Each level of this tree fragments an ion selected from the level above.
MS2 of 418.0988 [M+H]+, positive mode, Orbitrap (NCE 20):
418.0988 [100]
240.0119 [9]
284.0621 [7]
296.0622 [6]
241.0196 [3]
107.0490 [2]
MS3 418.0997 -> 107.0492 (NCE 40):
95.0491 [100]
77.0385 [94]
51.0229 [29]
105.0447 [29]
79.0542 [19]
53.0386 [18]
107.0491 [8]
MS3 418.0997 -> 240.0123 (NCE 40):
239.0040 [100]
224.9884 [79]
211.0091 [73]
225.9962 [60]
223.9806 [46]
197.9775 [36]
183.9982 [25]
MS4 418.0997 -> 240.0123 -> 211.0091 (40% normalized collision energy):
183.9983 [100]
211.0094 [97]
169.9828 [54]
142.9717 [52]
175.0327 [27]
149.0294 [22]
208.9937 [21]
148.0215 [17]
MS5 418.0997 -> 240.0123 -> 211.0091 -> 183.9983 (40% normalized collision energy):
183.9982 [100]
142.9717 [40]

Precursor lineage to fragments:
C20H21ClN3O3S+ -(C13H14ClN3O2S)-> C7H7O+
What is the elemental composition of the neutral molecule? C20H20ClN3O3S
Predicted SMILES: COc1ccc(Cl)c2sc(N3CCN(C(=O)COc4ccccc4)CC3)nc12
